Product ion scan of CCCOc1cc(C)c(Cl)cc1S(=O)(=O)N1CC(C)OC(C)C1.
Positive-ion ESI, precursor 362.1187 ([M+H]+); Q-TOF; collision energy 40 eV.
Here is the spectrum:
70.065:40 71.072:18 97.011:12 98.097:91 114.092:18 115.099:24 116.107:48 144.988:21 157.005:28 160.983:73 172.983:30 184.983:14 188.978:100
CCS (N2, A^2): 179.9
